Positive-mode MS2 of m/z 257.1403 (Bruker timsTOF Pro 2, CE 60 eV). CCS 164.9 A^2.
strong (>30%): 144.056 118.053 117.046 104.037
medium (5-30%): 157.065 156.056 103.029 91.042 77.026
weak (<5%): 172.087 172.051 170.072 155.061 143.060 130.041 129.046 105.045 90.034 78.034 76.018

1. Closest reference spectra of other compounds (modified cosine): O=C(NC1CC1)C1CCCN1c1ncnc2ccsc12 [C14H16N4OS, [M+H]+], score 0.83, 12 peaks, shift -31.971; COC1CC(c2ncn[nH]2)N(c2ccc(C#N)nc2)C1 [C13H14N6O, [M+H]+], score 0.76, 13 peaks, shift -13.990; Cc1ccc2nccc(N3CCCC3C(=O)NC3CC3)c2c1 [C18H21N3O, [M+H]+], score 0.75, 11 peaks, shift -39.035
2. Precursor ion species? [M+H]+
3. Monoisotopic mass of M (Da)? 256.1324
4. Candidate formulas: C14H16N4O (+2.4 ppm), C10H21FO6 (+3.2 ppm), C13H21ClN2O (-4.8 ppm), C10H22ClFN2O2 (-9.2 ppm); 14 CHNOPSFCl formulas within 10 ppm
5. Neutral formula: C14H16N4O
6. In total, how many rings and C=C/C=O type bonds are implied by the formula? 9
7. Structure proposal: N#Cc1ccc(N2CCCC2C(=O)NC2CC2)cn1
